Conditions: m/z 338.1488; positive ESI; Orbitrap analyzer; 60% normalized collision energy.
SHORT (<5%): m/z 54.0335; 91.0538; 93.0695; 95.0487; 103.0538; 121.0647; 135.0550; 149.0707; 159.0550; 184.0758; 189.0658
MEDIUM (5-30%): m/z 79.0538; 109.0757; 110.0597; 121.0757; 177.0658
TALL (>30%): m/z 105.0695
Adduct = [M+H]+
Neutral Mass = 337.1426
Formula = C19H19N3O3
Groups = amide; benzene ring; pyridine; pyrimidine
Smiles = Cc1ccc(CNC(=O)COc2cc(=O)n3cccc(C)c3n2)cc1
